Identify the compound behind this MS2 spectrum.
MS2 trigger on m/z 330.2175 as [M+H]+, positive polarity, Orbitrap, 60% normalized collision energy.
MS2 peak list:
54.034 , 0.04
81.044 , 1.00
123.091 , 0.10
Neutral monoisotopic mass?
329.2103
For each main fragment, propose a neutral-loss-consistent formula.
123.091 C7H11N2+; 81.044 C4H5N2+; 54.034 C3H4N+
The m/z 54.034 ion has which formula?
C3H4N+
What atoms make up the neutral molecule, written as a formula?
C19H27N3O2
Which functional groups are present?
methoxy; tertiary amine; benzene ring; pyrazole
Compound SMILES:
COc1cc2c(cc1OC)CCN(Cc1cnn(C(C)C)c1)CC2
